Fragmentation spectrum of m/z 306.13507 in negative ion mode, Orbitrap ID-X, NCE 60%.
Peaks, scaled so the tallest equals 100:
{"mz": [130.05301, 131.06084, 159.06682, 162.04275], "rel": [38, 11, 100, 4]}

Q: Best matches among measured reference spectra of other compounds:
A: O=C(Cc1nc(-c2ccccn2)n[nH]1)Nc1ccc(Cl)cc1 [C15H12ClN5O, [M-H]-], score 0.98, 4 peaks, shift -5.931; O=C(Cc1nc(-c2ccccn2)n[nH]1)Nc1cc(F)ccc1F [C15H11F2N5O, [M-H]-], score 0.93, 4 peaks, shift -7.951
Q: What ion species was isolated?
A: [M-H]-
Q: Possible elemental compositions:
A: C16H21NO5 (+1.2 ppm), C9H18F5N5O (-2.6 ppm), C17H17N5O (-3.1 ppm), C11H22ClN5O3 (+4.0 ppm); 12 CHNOPSFCl formulas within 5 ppm
Q: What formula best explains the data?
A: C17H17N5O
Q: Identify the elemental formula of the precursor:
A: C17H16N5O-
Q: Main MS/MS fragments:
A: 159.06682 C8H7N4-
Q: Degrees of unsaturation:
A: 12
Q: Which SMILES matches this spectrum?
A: Cc1cc(C)cc(NC(=O)Cc2nc(-c3ccccn3)n[nH]2)c1
Q: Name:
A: N~1~-(3,5-DIMETHYLPHENYL)-2-[3-(2-PYRIDYL)-1H-1,2,4-TRIAZOL-5-YL]ACETAMIDE
